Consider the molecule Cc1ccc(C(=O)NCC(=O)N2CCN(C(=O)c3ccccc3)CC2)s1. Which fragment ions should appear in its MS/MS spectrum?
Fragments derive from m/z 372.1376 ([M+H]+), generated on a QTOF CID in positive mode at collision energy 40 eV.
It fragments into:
mass/charge|Height|annotation
77.039|36|C6H5+
105.034|482|C7H5O+
125.006|1000|C6H5OS+
127.002|54|
148.076|23|C9H10NO+
154.032|28|C7H8NOS+
191.118|81|C11H15N2O+
Collision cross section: 181.7
